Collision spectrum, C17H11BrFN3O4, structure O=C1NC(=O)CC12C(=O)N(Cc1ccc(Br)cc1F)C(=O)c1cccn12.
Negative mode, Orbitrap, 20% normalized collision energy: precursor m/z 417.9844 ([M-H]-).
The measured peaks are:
Major, >30%: 188.0224 [C9H4N2O3-] 374.9769 [C16H9BrFN2O3-] 417.9826 [C17H10BrFN3O4-]
Moderate, 5-30%: 217.9607 261.9501 [C11H5BrNO2-] 281.9561 310.9810 [C15H8BrN2O-]
Minor, <5%: 78.9189 [Br-] 253.9618 [C10H6BrFNO-] 326.9756 346.9818 354.9705
